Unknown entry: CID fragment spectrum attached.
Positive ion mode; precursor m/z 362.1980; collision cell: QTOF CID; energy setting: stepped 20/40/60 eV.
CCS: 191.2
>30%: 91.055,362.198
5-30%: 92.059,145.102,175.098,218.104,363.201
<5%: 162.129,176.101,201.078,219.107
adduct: [M+H]+
precursor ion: C21H24N5O+
formula: C21H23N5O
groups: urea, benzene ring
smiles: c1ccccc1C1(CNC(=O)Nc2ncn(Cc3ccccc3)n2)CCC1
